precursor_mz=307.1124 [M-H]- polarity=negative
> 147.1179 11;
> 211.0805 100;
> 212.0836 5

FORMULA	C15H20N2O3S
GROUPS	sulfonamide; benzene ring
NAME	5-tert-butyl-2-methyl-N-(5-methyl-1,2-oxazol-4-yl)benzene-1-sulfonamide
SMILES	Cc1ccc(C(C)(C)C)cc1S(=O)(=O)Nc1cnoc1C
INSTRUMENT	Bruker timsTOF Pro 2
COLLISION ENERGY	stepped 20/40/60 eV
CCS	172.1
